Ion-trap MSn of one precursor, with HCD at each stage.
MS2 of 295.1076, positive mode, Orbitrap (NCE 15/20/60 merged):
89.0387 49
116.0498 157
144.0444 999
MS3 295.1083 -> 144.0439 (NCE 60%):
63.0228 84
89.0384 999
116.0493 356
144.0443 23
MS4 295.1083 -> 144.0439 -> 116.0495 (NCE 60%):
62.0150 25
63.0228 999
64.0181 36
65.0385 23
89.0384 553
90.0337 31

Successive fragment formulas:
C17H15N2O3+ -(C8H9NO2)-> C9H6NO+ -(CO)-> C8H6N+
Question: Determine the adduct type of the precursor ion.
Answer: [M+H]+
Question: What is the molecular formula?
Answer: C17H14N2O3
Question: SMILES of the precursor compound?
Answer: COC(=O)c1ccccc1NC(=O)c1c[nH]c2ccccc12
Question: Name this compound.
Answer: Cephalandole B
